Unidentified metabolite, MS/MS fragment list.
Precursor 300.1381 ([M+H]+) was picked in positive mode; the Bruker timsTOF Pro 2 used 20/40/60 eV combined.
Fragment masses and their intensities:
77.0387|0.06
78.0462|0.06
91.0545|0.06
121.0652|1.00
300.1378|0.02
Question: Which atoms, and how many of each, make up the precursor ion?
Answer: C13H22N3O3S+
Question: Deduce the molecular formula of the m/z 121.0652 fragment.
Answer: C8H9O+
Question: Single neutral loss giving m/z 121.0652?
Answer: C5H13N3O2S
Question: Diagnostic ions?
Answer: 121.0652 = methoxybenzyl; 91.0545 = benzyl/tropylium; 77.0387 = phenyl
Question: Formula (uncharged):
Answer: C13H21N3O3S
Question: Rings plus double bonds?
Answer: 5
Question: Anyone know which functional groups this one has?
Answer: methoxy, tertiary amine, sulfonamide, benzene ring
Question: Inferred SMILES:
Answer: C1CCN(Cc2ccc(OC)cc2)CCN1S(N)(=O)=O
